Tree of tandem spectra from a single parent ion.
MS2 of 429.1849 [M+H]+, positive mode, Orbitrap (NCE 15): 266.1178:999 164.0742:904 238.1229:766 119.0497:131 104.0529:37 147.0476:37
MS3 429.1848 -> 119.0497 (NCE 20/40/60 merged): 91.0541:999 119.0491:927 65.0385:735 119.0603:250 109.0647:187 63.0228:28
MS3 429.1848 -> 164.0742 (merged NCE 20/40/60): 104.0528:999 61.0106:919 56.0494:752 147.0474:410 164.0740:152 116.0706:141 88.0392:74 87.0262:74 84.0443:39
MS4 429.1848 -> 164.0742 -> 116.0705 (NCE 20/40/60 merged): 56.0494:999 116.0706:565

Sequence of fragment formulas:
C23H29N2O4S+ -(C15H22N2O3S)-> C8H7O+
C23H29N2O4S+ -(C17H15NO2)-> C6H14NO2S+ -(CH4S)-> C5H10NO2+
1. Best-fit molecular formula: C23H28N2O4S
2. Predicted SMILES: COC(=O)C(CCSC)NC(=O)C(Cc1ccccc1)NC(=O)c1ccc(C)cc1
